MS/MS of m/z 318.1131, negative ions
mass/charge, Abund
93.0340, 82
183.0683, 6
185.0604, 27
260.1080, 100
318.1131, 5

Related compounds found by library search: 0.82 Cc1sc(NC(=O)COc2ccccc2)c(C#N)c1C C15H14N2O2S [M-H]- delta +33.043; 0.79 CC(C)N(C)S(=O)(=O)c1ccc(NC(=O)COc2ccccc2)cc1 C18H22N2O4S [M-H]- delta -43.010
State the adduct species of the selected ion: [M-H]-
Give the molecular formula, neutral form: C20H17NO3
Fragment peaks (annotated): 183.0683 C12H9NO-, 93.0340 C6H5O-
Library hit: 2-phenoxy-N-(4-phenoxyphenyl)acetamide
Can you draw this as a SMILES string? O=C(COc1ccccc1)Nc1ccc(Oc2ccccc2)cc1
Instrument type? Orbitrap ID-X
Energy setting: NCE 30%
